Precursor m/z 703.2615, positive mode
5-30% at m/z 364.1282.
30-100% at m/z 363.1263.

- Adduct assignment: [2M+Na]+
- Molecular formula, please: C18H20N4OS
- MS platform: Bruker timsTOF Pro 2
- Which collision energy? stepped 20/40/60 eV
- Collision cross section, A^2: 257.2
